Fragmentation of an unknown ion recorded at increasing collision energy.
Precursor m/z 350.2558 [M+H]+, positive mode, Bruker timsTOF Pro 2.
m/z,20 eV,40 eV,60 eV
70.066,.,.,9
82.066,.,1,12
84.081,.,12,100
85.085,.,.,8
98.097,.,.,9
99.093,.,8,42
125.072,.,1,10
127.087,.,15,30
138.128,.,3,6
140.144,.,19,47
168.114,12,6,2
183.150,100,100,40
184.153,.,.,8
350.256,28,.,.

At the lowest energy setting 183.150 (C10H19N2O+) is the base peak; at the highest, 84.081 (C5H10N+) is.
Fragments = 183.150 C10H19N2O+; 168.114 C8H14N3O+; 140.144 C9H18N+; 127.087 C6H11N2O+; 125.072 C6H9N2O+; 99.093 C5H11N2+; 84.081 C5H10N+; 82.066 C5H8N+
Formula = C18H31N5O2
Smiles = CC(C)CN1CCC(NC(=O)N2CCN(Cc3ccon3)CC2)CC1
